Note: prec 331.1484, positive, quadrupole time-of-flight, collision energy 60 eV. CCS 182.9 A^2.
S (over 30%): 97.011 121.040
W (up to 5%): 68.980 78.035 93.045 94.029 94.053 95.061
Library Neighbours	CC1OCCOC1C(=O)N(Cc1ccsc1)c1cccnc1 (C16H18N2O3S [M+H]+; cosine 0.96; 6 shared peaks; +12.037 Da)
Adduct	[M+H]+
Formula	C18H22N2O2S
Groups	amide; pyridine; thiophene
Smiles	CC(C)C1OCCC1C(=O)N(Cc1ccsc1)c1cccnc1
